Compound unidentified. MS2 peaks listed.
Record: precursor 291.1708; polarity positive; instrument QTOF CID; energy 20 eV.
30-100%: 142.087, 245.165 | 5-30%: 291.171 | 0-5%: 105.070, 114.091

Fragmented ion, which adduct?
[M+H]+
Identify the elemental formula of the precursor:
C16H23N2O3+
Which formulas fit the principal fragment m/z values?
245.165 C15H21N2O+, 142.087 C7H12NO2+, 105.070 C8H9+
Which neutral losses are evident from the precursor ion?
CH2O2 (formic acid (or H2O + CO)) to 245.165
Formula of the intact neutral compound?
C16H22N2O3
Identify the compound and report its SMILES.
Cc1ccccc1CNC(=O)CN1CCCC1(C)C(=O)O
